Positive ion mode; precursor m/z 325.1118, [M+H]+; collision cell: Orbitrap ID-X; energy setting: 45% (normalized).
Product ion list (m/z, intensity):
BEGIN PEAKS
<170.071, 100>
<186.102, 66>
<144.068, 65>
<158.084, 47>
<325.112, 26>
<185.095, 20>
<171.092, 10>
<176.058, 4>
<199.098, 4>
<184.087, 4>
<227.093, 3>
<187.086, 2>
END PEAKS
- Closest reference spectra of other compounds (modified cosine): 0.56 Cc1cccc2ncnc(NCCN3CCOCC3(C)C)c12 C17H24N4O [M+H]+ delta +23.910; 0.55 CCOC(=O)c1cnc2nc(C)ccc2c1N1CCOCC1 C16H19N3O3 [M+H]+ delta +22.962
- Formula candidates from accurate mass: C17H16N4OS (+0.1 ppm), C17H22ClO2P (-0.2 ppm), C9H17F5N4OS (+0.6 ppm); 32 CHNOPSFCl formulas within 5 ppm
- Molecular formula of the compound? C17H16N4OS
- Can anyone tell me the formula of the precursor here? C17H17N4OS+
- SMILES: CC(=NNC(=O)Cc1cccs1)c1ccc(-n2ccnc2)cc1
